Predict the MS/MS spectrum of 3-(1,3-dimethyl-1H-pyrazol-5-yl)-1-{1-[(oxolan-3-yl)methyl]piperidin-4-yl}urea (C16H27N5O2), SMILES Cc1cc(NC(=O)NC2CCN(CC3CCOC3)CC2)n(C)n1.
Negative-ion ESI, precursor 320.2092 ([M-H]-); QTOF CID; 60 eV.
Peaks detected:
large: 95.0494 [C6H7O-], 110.0726 [C5H8N3-]
medium: 108.0563 [C5H6N3-]
